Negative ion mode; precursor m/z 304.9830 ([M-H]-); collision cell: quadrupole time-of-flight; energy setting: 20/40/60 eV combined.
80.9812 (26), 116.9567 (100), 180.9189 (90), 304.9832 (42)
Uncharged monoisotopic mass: 305.9900
Which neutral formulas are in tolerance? C10H11ClN2O3S2 (+1.0 ppm), C7H7Cl2F3N4O2 (+1.5 ppm), C8H7F4O6P (-4.4 ppm), C10H3ClF4N4O (-9.4 ppm); 79 CHNOPSFCl formulas within 10 ppm
What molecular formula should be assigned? C10H11ClN2O3S2
Fragmentation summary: 180.9189 C4H2ClO2S2-; 116.9567 C4H2ClS-; 80.9812 C4HS-
Candidate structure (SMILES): CC(C)c1cc(NS(=O)(=O)c2ccc(Cl)s2)no1
